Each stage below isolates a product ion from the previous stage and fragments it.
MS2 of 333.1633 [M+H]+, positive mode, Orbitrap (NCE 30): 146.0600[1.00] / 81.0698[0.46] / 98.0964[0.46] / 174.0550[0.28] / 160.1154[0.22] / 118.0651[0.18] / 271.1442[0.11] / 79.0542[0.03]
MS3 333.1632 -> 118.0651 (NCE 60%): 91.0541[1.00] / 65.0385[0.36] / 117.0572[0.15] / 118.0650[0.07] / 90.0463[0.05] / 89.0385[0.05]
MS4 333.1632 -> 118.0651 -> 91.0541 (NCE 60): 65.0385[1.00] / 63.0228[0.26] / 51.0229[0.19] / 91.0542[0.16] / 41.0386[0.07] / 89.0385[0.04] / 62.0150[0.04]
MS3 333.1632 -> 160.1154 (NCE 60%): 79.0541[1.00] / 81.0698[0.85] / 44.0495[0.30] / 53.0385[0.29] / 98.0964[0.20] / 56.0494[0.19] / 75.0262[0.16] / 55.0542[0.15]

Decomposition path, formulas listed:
C18H25N2O2S+ -(C10H17NO2S)-> C8H8N+ -(CHN)-> C7H7+
C18H25N2O2S+ -(C10H7NO2)-> C8H18NS+
Question: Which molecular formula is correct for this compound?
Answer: C18H24N2O2S
Question: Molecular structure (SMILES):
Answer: CCSC1CCCCN(C(=O)CN2C(=O)Cc3ccccc32)C1
